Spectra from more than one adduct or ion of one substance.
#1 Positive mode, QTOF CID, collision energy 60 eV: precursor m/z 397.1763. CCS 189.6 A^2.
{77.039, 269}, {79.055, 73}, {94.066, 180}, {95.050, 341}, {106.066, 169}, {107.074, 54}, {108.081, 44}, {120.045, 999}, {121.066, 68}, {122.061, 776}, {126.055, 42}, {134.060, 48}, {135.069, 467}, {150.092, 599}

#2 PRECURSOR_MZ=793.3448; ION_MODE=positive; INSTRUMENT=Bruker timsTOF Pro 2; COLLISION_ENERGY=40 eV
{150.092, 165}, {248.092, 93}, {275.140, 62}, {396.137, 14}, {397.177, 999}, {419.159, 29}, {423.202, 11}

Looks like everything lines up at 396.1690 from 397.1763 as [M+H]+, 396.1688 from 793.3448 as [2M+H]+ neutral.
Suggest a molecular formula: C22H24N2O5. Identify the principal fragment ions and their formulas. from the [2M+H]+ precursor, 397.177 C22H25N2O5+; 275.140 C15H19N2O3+; 248.092 C13H14NO4+; 150.092 C9H12NO+. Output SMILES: CCOc1ccccc1N1CC(C(=O)N2CCOc3cc(O)ccc3C2)CC1=O.
